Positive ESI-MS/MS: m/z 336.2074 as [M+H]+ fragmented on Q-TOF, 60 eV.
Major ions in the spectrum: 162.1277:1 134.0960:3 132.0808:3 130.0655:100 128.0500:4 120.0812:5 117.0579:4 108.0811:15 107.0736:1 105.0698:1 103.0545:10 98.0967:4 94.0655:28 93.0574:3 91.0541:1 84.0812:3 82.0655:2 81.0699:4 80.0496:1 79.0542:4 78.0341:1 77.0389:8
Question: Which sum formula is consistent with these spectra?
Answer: C21H25N3O
Question: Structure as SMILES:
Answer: Cn1cccc1C1CCCCCN1C(=O)Cc1c[nH]c2ccccc12
